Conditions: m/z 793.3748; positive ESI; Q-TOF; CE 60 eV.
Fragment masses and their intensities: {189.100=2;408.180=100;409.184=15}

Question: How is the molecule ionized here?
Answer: [2M+Na]+
Question: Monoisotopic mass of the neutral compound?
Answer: 385.1914
Question: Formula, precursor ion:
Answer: C40H48F2N10NaO4+
Question: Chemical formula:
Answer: C20H24FN5O2
Question: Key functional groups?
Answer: amide; benzene ring; imidazole; pyrazole; aryl fluoride
Question: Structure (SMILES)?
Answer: CC1Cc2c(nn(C)c2C(=O)NCCc2nc3c(F)cccc3n2C)C(C)O1
